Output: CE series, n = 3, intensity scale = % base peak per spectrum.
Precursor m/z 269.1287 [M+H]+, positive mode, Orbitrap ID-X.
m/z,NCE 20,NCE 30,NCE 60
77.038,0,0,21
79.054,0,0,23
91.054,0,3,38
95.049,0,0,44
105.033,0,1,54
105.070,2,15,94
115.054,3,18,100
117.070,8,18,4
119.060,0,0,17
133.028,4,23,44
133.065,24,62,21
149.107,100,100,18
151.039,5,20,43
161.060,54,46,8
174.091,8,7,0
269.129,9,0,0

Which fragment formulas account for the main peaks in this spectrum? 161.060 C10H9O2+, 133.065 C9H9O+, 133.028 C8H5O2+, 119.060 C7H7N2+, 117.070 C9H9+, 115.054 C9H7+, 105.070 C8H9+, 105.033 C7H5O+
What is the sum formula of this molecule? C16H16N2O2
Suggested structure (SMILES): CN(C(=O)c1ccccc1OC1CC1)c1ccccn1
